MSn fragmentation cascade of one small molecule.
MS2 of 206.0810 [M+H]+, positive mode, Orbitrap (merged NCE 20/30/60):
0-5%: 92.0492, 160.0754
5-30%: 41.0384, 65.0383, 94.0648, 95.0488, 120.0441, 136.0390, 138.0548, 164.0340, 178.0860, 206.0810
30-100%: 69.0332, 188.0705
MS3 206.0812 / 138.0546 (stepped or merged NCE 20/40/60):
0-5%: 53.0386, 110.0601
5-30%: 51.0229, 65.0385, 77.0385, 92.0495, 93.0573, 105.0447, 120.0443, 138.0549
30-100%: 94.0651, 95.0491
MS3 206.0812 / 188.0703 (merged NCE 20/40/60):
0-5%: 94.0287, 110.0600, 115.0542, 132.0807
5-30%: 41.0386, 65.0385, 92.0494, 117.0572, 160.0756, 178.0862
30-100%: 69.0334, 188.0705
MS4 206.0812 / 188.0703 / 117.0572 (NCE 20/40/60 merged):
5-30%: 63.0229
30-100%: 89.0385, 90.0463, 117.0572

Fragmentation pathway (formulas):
C11H12NO3+, minus C4H4O gives C7H8NO2+
C11H12NO3+, minus H2O gives C11H10NO2+, minus C3H3O2 gives C8H7N+
Formula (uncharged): C11H11NO3. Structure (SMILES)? O=C(O)c1cccc(NC(=O)C2CC2)c1. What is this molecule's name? 3-[(cyclopropylcarbonyl)amino]benzoic acid.
